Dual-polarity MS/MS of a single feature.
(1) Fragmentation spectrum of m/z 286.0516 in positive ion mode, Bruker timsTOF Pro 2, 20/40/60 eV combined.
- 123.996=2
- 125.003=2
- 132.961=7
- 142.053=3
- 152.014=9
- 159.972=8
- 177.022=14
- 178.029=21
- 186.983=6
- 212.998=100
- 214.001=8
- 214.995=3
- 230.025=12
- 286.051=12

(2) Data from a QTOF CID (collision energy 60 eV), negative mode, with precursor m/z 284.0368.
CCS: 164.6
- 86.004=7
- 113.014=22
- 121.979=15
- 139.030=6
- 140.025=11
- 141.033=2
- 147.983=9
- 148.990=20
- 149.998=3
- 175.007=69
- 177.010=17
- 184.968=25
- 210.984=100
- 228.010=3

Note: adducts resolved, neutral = 285.0443 from 286.0516 as [M+H]+; 285.0441 from 284.0368 as [M-H]-.
Q: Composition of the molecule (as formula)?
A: C12H13Cl2N3O
Q: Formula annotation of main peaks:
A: from the [M-H]- precursor, 210.984 C9H5Cl2N2-; 184.968 C7H3Cl2N2-; 175.007 C9H4ClN2-; 148.990 C7H2ClN2-; 113.014 C7HN2-
Q: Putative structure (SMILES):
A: CCC(=O)NC(C)c1nc2cc(Cl)c(Cl)cc2[nH]1
